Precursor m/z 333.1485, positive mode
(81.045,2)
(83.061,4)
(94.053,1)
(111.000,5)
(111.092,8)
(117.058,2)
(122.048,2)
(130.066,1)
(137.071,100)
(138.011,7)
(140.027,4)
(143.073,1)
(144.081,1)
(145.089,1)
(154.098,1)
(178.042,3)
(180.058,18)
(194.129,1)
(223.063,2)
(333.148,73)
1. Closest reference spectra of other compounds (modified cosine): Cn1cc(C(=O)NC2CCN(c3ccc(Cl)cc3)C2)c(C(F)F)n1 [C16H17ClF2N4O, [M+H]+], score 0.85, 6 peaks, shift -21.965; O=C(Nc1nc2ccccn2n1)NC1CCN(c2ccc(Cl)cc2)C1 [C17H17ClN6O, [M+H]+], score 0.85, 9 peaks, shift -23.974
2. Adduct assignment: [M+H]+
3. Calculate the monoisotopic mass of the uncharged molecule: 332.1404
4. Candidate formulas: C22H20O3 (-0.1 ppm), C10H20F4N6S (+1.8 ppm), C17H21ClN4O (+2.5 ppm), C19H21FO4 (-3.5 ppm), C16H25ClO5 (+6.5 ppm); 58 CHNOPSFCl formulas within 10 ppm
5. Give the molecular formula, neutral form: C17H21ClN4O
6. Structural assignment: C1CC(NC(=O)c2cc(CC)nn2C)CN1c1ccc(Cl)cc1
7. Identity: N-[1-(4-chlorophenyl)pyrrolidin-3-yl]-3-ethyl-1-methyl-1H-pyrazole-5-carboxamide
8. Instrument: Bruker timsTOF Pro 2
9. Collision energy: stepped 20/40/60 eV
10. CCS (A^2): 186.3
